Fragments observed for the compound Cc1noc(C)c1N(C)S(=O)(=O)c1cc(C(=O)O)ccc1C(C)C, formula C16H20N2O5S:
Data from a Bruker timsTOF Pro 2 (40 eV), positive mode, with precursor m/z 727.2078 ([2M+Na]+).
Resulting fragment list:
strong (>30%): 375.0988 [C16H20N2NaO5S+]
medium (5-30%): 233.0243 [C10H10NaO3S+] 234.0318
weak (<5%): 334.0744 [C16H16NO5S+]
CCS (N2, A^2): 248.5
